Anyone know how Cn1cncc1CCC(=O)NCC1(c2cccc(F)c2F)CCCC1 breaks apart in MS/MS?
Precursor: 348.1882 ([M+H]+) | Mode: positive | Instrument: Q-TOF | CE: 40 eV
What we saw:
348.1882 [100](C19H24F2N3O+) 109.0766 [87] 95.0608 [20](C5H7N2+) 137.0719 [18](C7H9N2O+) 167.1061 [4](C8H13N3O+) 154.0984 [4](C7H12N3O+) 127.0362 [3](C7H5F2+) 153.0514 [2](C9H7F2+)
Collision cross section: 175.7
